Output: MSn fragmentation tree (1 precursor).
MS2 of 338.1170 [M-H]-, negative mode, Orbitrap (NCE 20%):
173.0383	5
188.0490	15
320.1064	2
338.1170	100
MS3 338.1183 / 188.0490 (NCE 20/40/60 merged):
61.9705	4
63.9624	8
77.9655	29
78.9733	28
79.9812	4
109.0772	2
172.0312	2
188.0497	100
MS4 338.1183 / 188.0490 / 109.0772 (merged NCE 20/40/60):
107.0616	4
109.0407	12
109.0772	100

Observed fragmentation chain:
C15H20N3O4S-, minus C9H10O2 gives C6H10N3O2S-, minus HNO2S gives C6H9N2-
Q: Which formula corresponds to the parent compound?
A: C15H21N3O4S
Q: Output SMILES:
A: Cc1nn(C)c(C)c1S(=O)(=O)NCC1(O)CCCc2occc21
